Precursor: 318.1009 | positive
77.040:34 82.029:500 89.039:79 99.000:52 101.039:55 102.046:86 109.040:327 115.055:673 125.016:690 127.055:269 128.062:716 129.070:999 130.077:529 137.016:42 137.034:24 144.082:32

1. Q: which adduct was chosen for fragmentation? [M+H]+
2. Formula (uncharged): C16H16ClN3O2
3. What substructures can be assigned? amide, methoxy, benzene ring, pyrrolidine, pyrimidine, aryl chloride
4. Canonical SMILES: COc1cc(C(=O)N2CCC(c3cccc(Cl)c3)C2)ncn1
5. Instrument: Bruker timsTOF Pro 2
6. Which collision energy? 60 eV
7. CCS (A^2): 176.4
